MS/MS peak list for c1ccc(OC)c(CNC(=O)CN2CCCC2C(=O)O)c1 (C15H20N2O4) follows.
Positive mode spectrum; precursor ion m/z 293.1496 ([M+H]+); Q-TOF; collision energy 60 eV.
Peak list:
70.067 124
77.040 23
82.066 47
91.055 999
93.071 23
100.077 304
121.066 55
128.071 49
